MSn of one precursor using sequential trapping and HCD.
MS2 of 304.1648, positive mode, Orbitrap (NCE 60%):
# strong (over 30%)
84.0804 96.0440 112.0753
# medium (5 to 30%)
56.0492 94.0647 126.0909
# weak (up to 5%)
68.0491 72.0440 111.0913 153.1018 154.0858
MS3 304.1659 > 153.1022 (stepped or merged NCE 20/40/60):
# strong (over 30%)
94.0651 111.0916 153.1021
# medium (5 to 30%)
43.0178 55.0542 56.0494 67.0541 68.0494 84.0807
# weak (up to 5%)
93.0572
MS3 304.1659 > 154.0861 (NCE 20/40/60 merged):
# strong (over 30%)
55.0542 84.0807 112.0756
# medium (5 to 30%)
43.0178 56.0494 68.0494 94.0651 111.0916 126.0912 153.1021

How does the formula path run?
C16H22N3O3+ -(C8H9NO2)-> C8H13N2O+
C16H22N3O3+ -(C8H10N2O)-> C8H12NO2+
{"adduct": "[M+H]+", "formula": "C16H21N3O3", "smiles": "CC(=O)N1CCC(C(=O)N2CC(Oc3ccncc3)C2)CC1"}
